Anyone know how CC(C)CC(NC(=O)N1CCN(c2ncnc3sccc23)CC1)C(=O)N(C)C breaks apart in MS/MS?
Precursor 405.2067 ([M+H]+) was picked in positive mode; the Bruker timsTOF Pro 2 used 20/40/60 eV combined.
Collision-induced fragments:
>30%: 247.066 [C11H11N4OS+], 332.155 [C16H22N5OS+], 360.150 [C17H22N5O2S+]. 5-30%: 151.033, 178.044 [C8H8N3S+], 204.060 [C10H10N3S+], 205.056 [C9H9N4S+], 221.087 [C10H13N4S+]. <5%: 135.002 [C6H3N2S+], 185.129 [C9H17N2O2+], 194.039, 204.024 [C9H6N3OS+], 405.207 [C19H29N6O2S+].
